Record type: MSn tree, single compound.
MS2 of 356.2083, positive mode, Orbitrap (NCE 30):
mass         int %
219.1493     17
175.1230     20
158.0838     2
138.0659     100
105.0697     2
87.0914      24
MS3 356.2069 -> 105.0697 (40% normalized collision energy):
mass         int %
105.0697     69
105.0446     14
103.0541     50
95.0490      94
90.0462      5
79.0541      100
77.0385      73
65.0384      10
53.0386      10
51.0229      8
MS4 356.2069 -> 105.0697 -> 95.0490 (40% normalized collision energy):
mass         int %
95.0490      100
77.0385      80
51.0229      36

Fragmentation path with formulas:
C19H26N5O2+ -(C11H17N5O2)-> C8H9+
- So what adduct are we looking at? [M+H]+
- So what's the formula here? C19H25N5O2
- Structural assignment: C1CN(C(=O)Cc2ccc(C)cc2)CCN1C(=O)Nc1cc(C)nn1C
